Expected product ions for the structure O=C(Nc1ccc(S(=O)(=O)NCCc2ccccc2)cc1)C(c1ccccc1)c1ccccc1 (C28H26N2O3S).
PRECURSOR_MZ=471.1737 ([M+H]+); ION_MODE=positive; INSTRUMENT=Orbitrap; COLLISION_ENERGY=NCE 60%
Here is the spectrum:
91.054 9
92.049 23
105.070 28
108.044 28
132.044 17
140.016 5
152.062 7
156.011 13
165.070 8
167.085 100
180.081 29
209.084 18
